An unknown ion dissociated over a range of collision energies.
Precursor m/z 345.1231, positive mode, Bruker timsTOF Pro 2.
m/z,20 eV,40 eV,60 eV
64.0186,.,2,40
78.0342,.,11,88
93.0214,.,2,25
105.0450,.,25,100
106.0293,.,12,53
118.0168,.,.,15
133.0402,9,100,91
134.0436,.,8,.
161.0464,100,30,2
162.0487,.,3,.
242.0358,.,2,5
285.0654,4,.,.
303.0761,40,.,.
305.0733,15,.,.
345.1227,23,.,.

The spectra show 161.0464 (C7H5N4O+) as the strongest signal at low energy, with 105.0450 (C6H5N2+) taking its place at high energy.
{"adduct": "[M+H]+", "fragments": "303.0761 C13H12ClN6O+; 161.0464 C7H5N4O+; 133.0402 C7H5N2O+; 105.0450 C6H5N2+", "formula": "C16H17ClN6O", "name": "N-{3-chloro-2-[(propan-2-yl)amino]phenyl}-3-methyl-3H-[1,2,3]triazolo[4,5-b]pyridine-6-carboxamide", "smiles": "CC(C)Nc1c(Cl)cccc1NC(=O)c1cnc2c(c1)nnn2C"}
